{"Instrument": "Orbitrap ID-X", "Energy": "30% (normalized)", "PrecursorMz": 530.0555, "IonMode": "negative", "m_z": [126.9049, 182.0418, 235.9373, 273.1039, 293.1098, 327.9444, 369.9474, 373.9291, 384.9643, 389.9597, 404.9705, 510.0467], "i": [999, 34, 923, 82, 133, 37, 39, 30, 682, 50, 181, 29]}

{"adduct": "[M-H]-", "formula": "C21H21F3IN3O2", "fragments": "373.9291 C13H4F3INO-; 327.9444 C12H5F2IN-; 235.9373 C6H4FIN-; 182.0418 C9H6F2NO-; 126.9049 I-", "smiles": "c1(C(=O)N2CC(O)(C3CCCCN3)C2)ccc(F)c(F)c1Nc1ccc(I)cc1F", "name": "Cobimetinib"}
